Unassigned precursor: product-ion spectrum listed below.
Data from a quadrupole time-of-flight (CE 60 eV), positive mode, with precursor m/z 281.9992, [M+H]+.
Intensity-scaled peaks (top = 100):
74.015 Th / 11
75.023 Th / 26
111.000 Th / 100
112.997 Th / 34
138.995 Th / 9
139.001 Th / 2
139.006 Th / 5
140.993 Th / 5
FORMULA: C12H8ClNO3S
SMILES: O=C(O)c1csc(NC(=O)c2ccc(Cl)cc2)c1
